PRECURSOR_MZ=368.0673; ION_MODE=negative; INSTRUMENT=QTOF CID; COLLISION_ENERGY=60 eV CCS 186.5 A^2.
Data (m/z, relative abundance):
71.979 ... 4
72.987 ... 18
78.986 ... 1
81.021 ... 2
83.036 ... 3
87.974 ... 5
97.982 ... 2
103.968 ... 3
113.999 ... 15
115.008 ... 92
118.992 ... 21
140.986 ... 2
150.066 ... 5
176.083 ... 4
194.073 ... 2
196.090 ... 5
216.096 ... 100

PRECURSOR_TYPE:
[M-H]-
Best-fit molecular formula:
C11H17F2N5O3S2
Enter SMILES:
CS(=O)(=O)Nc1nnc(NC(=O)C2CCN(CC(F)F)CC2)s1
